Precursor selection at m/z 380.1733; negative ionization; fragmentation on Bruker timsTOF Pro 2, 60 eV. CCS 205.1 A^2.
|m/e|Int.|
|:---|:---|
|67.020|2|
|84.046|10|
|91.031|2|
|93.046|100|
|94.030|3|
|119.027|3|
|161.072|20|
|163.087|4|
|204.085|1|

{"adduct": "[M-H]-", "formula": "C20H23N5O3", "smiles": "CN(C)C(=O)Nc1ccc(CNC(=O)c2ccnc(NC(=O)C3CC3)c2)cc1"}
